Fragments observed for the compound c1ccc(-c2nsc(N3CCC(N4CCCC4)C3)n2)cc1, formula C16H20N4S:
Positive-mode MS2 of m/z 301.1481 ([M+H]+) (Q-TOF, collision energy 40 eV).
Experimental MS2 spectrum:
large: 96.0812 [C6H10N+],230.0749 [C12H12N3S+],204.0593 [C10H10N3S+],190.0437 [C9H8N3S+],128.0535
medium: 136.0221,95.0608 [C5H7N2+],127.0329,104.0499,111.0922 [C6H11N2+],100.0221,110.0969 [C7H12N+]
CCS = 165.7
